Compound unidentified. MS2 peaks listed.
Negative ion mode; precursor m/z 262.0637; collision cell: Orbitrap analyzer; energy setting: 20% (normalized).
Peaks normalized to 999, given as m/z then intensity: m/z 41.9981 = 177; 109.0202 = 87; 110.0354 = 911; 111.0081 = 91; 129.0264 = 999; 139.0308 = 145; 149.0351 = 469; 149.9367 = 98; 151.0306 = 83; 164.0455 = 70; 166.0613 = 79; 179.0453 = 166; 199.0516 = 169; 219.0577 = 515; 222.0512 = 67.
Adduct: [M-H]-. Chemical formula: C9H11F2N3O4. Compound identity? gemcitabine. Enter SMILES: Nc1ccn(C2OC(CO)C(O)C2(F)F)c(=O)n1. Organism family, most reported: Trichocomaceae.
